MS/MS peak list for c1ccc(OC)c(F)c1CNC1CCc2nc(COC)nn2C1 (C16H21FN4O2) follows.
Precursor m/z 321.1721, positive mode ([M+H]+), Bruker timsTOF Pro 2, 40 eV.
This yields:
m/z: 289.1466; 274.1231; 272.1203; 260.1198; 247.1115; 246.1038; 234.1044; 233.1071; 219.0810; 178.0672; 152.0633; 150.0900; 139.0560; 133.0651; 122.0718; 95.0606
INTENSITY: 38.9; 21.4; 8.8; 22.2; 19.9; 24.4; 100.0; 8.5; 41.4; 48.4; 7.8; 7.6; 67.4; 10.8; 16.3; 12.8
Ion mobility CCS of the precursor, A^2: 174.8
